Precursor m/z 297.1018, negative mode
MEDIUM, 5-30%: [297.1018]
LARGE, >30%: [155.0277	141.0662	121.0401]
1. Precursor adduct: [M-H]-
2. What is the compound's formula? C12H18N4O3S
3. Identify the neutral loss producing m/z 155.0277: C6H10N2O2
4. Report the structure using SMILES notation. c1(C(=O)NC)ccsc1NC(=O)NC(C(N)=O)C(C)C
5. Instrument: Orbitrap ID-X
6. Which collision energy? 15% (normalized)
